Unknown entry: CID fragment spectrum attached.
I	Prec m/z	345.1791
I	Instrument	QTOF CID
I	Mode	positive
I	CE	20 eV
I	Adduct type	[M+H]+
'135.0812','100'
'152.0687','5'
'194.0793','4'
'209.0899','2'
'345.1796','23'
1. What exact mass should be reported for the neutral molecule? 344.1712
2. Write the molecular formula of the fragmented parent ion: C17H24F3N2O2+
3. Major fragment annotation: 194.0793 C8H11F3NO+, 152.0687 C6H9F3N+
4. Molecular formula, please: C17H23F3N2O2
5. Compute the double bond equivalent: 6
6. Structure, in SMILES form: CCOc1cccc(CNC2CCC(C(F)(F)F)N(C(C)=O)C2)c1
